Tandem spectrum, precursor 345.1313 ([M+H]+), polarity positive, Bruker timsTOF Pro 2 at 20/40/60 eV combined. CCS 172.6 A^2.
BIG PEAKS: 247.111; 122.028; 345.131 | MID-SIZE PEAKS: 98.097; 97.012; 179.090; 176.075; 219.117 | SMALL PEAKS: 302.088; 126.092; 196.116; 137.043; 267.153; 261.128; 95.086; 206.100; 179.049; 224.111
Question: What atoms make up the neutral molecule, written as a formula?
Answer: C15H24N2O3S2
Question: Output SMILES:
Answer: CN(CC(=O)N1CCCCCC1Cc1cccs1)S(C)(=O)=O
